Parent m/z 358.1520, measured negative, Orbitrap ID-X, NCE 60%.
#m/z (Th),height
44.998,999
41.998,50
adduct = [M+HCOO]-
neutral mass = 313.1539
formula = C16H19N5O2
diagnostic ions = 41.998 = cyanate
rdbe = 10
smiles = CN(C)c1ccnc(CNC(=O)CNC(=O)c2ccccc2)n1
